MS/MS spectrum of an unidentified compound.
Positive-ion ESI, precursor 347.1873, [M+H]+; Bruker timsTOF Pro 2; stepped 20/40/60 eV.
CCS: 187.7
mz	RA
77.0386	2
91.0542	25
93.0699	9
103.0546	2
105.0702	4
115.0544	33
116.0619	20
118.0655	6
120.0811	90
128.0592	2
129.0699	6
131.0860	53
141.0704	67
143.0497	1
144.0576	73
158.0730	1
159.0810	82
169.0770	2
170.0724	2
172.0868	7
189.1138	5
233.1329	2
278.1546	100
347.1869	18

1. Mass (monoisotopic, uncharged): 346.1794
2. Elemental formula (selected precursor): C21H23N4O+
3. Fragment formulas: 278.1546 C19H20NO+; 159.0810 C11H11O+; 141.0704 C11H9+; 131.0860 C10H11+; 120.0811 C8H10N+; 116.0619 C9H8+; 115.0544 C9H7+; 91.0542 C7H7+
4. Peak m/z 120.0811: C8H10N+
5. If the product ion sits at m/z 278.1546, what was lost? C2H3N3
6. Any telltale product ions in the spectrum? 91.0542 = benzyl/tropylium
7. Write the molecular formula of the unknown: C21H22N4O
8. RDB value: 13
9. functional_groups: amide, benzene ring
10. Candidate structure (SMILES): n1cnn(Cc2ccccc2CNC(=O)C2CC2c2ccccc2C)c1
